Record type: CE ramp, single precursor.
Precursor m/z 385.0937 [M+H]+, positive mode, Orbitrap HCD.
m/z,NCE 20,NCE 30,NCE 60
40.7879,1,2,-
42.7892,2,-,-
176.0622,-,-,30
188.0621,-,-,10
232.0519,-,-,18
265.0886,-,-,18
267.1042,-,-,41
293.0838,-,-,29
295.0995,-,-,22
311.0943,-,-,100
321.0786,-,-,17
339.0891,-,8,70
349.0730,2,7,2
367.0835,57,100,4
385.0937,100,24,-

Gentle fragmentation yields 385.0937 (C18H14FN4O5+) as the main ion, while stronger fragmentation makes 311.0943 (C16H12FN4O2+) the main ion.
Question: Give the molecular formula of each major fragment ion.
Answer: 367.0835 C18H12FN4O4+, 339.0891 C17H12FN4O3+, 321.0786 C17H10FN4O2+, 311.0943 C16H12FN4O2+, 295.0995 C16H12FN4O+, 293.0838 C16H10FN4O+, 267.1042 C15H12FN4+, 265.0886 C15H10FN4+
Question: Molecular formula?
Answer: C18H13FN4O5
Question: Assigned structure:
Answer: c1cc(Nc2ncc(F)c(Nc3ccc(C(=O)O)cc3)n2)cc(C(=O)O)c1O
